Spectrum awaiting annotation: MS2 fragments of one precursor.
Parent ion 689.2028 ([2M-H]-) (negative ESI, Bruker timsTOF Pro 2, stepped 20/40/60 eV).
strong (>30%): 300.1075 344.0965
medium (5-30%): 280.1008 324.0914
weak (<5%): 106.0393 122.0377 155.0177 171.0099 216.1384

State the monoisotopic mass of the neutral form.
345.1046
Write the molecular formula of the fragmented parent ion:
C30H39F2N2O10S2-
Formula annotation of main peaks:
324.0914 C15H18NO5S-, 300.1075 C14H19FNO3S-
Fragment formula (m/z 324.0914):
C15H18NO5S-
Write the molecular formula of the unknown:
C15H20FNO5S
Equivalents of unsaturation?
6
Identify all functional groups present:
carboxylic acid, alcohol, sulfonamide, benzene ring, pyrrolidine, aryl fluoride
Output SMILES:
O=S(=O)(c1cc(C)cc(C(=O)O)c1F)N1CC(C)C(C)(CO)C1
